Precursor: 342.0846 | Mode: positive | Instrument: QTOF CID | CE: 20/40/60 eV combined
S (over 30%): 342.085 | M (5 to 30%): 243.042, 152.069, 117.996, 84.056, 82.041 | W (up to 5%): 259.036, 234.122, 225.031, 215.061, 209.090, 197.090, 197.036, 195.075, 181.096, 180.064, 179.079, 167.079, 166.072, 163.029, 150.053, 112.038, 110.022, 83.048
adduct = [M+H]+
formula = C10H14F3N5O3S
groups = lactam, sulfonamide, trifluoromethyl
smiles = n1cc(S(=O)(=O)NC2CCCN(CC(F)(F)F)C2=O)n(C)n1
name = 1-methyl-N-[2-oxo-1-(2,2,2-trifluoroethyl)piperidin-3-yl]-1H-1,2,3-triazole-5-sulfonamide
